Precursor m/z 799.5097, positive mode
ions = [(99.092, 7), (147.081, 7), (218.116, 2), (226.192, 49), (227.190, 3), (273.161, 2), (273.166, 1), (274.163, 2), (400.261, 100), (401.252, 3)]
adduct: [2M+H]+
formula: C23H33N3O3
smiles: C1CCC(C(=O)N2CCN(CC(=O)NC3CCCCC3)CC2)c2cccc(O)c21
instrument: Bruker timsTOF Pro 2
collision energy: 20/40/60 eV combined
ccs: 287.0
